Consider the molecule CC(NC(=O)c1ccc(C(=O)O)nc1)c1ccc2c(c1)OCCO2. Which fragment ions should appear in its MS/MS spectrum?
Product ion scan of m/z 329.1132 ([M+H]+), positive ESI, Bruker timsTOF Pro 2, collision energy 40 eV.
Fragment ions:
Big peaks [above 30% of base peak]: 121.040, 123.056, 163.076
Mid-size peaks [5-30%]: 78.034, 80.050, 149.035, 176.071
Small peaks [below 5%]: 91.054
CCS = 185.7
